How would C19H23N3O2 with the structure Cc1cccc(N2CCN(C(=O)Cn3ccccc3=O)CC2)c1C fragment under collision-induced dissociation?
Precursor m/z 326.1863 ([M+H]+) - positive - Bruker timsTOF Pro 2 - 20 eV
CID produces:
below 5%: 326.186
5-30%: 108.045
above 30% of base peak: 191.155	136.040
CCS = 172.2
